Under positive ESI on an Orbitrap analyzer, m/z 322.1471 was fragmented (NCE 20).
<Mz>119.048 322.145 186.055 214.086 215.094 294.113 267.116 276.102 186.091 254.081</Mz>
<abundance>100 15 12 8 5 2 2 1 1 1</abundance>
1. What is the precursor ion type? [M+H]+
2. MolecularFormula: C17H23NO3S
3. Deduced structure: Cc1ccccc1C(=O)N1CC(S(=O)(=O)C2CCCCC2)C1
